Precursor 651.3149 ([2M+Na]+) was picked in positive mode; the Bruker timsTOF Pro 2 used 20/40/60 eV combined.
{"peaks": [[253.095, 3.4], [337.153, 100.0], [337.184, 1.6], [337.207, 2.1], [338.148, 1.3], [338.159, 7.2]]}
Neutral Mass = 314.1630
Formula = C18H22N2O3
Fragments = 337.153 C18H22N2NaO3+; 253.095 C13H14N2NaO2+
Groups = methoxy; benzene ring
Smiles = COC1(c2noc(-c3cccc(C4CCCOC4)c3)n2)CCC1
